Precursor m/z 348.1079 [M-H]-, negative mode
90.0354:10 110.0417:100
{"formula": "C18H20FNO3S", "precursor_ion": "C18H19FNO3S-", "smiles": "CC(C)Oc1ccccc1CS(=O)CC(=O)Nc1cccc(F)c1", "instrument": "Bruker timsTOF Pro 2", "collision_energy": "60 eV", "ccs": "179.4"}
